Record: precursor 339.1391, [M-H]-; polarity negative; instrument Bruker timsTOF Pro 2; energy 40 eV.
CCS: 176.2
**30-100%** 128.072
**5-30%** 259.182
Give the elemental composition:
C16H24N2O4S
Peak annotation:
128.072 C6H10NO2-
Substructures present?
carboxylic acid, sulfonamide, benzene ring, piperidine
Write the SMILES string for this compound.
Cc1cccc(C(C)(C)NS(=O)(=O)N2CCC(C(=O)O)CC2)c1
